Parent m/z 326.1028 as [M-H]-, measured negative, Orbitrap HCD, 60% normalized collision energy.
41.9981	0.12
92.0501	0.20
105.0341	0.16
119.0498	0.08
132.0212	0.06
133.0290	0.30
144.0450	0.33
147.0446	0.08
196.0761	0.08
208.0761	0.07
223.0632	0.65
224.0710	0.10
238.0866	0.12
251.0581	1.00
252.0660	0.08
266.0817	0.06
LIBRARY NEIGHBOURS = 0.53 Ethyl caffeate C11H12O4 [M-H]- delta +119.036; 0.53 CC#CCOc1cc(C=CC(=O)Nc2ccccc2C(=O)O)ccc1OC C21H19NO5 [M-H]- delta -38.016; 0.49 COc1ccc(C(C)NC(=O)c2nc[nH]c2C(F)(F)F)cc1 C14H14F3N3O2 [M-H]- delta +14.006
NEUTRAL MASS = 327.1107
FORMULA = C18H17NO5
PRECURSOR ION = C18H16NO5-
DIAGNOSTIC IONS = 41.9981 = cyanate
CLASS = Cinnamic acids and derivatives / Cinnamic acid amides
SMILES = COc1ccc(C=CC(=O)Nc2ccccc2C(=O)O)cc1OC
NAME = tranilast
